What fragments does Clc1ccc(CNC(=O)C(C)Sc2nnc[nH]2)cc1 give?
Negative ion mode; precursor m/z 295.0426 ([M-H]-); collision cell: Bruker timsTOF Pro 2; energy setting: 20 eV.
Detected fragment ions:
strong (>30%): 99.9979 [C2H2N3S-] 295.0430 [C12H12ClN4OS-]
medium (5-30%): 98.9905 [C4H3OS-] 154.0082 [C5H4N3OS-] 207.0439 226.0094 [C10H9ClNOS-]
